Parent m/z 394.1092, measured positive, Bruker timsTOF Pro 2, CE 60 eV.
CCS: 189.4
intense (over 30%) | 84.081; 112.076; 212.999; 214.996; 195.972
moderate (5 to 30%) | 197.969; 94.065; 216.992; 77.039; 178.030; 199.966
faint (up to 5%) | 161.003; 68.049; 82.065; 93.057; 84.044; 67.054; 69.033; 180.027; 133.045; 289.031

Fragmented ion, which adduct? [M+H]+. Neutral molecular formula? C19H21Cl2N3O2. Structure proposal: C1CC(C(=O)Nc2ccc3c(Cl)cc(Cl)cc3n2)CCN1C(=O)CCC.
